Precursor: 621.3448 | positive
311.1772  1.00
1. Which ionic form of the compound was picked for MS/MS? [2M+H]+
2. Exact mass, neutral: 310.1681
3. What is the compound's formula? C19H22N2O2
4. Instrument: Bruker timsTOF Pro 2
5. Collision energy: 20 eV
6. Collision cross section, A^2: 241.0
